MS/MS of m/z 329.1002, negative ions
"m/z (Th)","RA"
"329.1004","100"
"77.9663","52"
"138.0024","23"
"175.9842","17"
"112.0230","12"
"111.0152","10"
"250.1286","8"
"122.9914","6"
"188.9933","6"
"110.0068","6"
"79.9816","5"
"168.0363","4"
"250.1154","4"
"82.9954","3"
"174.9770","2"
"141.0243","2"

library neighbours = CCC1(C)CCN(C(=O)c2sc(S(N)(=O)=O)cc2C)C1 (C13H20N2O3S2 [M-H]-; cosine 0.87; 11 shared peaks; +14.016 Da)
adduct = [M-H]-
candidate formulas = C14H22N2O3S2 (+0.9 ppm), C13H24ClFO4S (+2.1 ppm), C13H27ClO3S2 (-4.7 ppm), C10H21F2N4O2PS (-4.9 ppm), C17H16ClFN4 (+8.3 ppm); 70 CHNOPSFCl formulas within 10 ppm
formula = C14H22N2O3S2
smiles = Cc1cc(S(N)(=O)=O)sc1C(=O)N(C)CC1CCCCC1
name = N-(cyclohexylmethyl)-N,3-dimethyl-5-sulfamoylthiophene-2-carboxamide
instrument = Bruker timsTOF Pro 2
collision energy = 40 eV
ccs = 181.6
